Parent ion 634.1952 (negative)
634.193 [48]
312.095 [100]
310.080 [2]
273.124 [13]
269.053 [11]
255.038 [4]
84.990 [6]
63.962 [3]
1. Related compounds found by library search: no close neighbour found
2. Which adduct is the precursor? [M-H]-
3. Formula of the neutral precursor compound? C29H32F3N5O6S
4. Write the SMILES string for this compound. Cc1cc(N2C(=O)NC(=O)C2(C)C)cc(C)c1CCS(=O)(=O)N1CCC2(CC1)N=C(c1ccc(OC(F)(F)F)cc1)NC2=O
5. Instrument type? Orbitrap ID-X
6. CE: merged NCE 20/45/60
